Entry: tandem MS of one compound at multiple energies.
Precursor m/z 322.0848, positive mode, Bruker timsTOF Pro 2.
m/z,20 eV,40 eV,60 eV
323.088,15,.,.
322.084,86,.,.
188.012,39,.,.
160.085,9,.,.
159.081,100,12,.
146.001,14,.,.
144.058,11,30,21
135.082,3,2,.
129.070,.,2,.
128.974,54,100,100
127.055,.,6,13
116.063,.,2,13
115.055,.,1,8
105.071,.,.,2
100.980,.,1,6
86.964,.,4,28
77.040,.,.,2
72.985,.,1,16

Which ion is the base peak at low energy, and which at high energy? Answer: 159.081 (C11H11O+) and 128.974 (C5H2ClO2+), respectively.
adduct	[M+H]+
formula	C16H16ClNO4
name	1-(2-chlorofuran-3-carbonyl)-5-(3-methoxyphenyl)pyrrolidin-3-ol
smiles	COc1cccc(C2CC(O)CN2C(=O)c2ccoc2Cl)c1
